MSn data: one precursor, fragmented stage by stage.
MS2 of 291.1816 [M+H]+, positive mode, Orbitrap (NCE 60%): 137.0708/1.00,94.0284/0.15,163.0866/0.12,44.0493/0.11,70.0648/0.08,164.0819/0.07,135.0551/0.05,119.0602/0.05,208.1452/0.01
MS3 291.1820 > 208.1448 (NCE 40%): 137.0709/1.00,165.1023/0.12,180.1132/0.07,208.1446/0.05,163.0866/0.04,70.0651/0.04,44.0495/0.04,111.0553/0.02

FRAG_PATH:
C15H23N4O2+ -(C4H5NO)-> C11H18N3O+
Question: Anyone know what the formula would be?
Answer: C15H22N4O2
Question: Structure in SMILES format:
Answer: CCOc1cccc(N2CCN(C(=O)NC3CC3)CC2)n1
